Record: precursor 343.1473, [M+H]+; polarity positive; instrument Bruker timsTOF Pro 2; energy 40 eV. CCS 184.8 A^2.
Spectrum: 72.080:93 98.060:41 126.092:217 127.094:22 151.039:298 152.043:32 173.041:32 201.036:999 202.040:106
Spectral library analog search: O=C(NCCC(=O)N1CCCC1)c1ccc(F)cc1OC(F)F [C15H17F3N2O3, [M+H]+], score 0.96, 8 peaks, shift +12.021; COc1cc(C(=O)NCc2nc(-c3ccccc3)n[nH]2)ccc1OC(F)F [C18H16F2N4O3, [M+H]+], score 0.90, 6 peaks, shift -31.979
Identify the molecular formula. C16H20F2N2O4
Fragment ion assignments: 201.036 C9H7F2O3+, 173.041 C8H7F2O2+, 151.039 C8H7O3+, 126.092 C7H12NO+, 98.060 C5H8NO+, 72.080 C4H10N+
Groups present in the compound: amide, methoxy, benzene ring, pyrrolidine
Give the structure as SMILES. C1CCN(C(=O)CCNC(=O)c2ccc(OC(F)F)c(OC)c2)C1
